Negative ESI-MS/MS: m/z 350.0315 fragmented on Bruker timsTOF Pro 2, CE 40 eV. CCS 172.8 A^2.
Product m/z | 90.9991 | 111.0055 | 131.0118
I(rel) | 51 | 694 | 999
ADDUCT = [M-H]-
CANDIDATE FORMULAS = C16H9ClF3N3O (+0.4 ppm), C9H11F2N7O2S2 (+1.2 ppm), C15H13NO7S (-7.1 ppm); 118 CHNOPSFCl formulas within 10 ppm
FORMULA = C16H9ClF3N3O
RDBE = 12
SMILES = O=C(Nc1ccnn1-c1cccc(Cl)c1)c1c(F)cc(F)cc1F
